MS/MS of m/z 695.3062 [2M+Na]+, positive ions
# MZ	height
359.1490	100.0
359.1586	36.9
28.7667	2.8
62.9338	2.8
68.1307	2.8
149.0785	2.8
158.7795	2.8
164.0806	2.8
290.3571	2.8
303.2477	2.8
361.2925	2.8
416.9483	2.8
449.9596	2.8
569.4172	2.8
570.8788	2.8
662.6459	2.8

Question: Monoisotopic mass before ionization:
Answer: 336.1586
Question: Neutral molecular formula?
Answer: C19H20N4O2
Question: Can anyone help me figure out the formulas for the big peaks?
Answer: 359.1490 C19H20N4NaO2+
Question: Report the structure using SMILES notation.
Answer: Cc1ccc(-c2nc(CCNC(=O)NCc3ccccn3)co2)cc1
Question: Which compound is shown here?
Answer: 3-{2-[2-(4-methylphenyl)-1,3-oxazol-4-yl]ethyl}-1-[(pyridin-2-yl)methyl]urea
Question: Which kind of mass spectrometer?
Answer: Bruker timsTOF Pro 2
Question: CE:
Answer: 40 eV
Question: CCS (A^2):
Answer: 257.6
